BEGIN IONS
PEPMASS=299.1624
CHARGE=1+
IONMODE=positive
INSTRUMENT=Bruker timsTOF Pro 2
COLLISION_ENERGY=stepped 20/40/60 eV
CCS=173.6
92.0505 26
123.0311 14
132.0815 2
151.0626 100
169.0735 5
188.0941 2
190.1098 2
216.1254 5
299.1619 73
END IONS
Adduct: [M+H]+
Neutral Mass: 298.1542
Precursor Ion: C15H19N6O+
Fragments: 216.1254 C11H14N5+; 151.0626 C6H7N4O+; 123.0311 C4H3N4O+; 92.0505 C6H6N+
Formula: C15H18N6O
Rdbe: 10
Groups: amide, aniline nitrogen, pyridine
Smiles: O=C(c1nc2n(n1)CCCN2)N(Cc1cccnc1)C1CC1
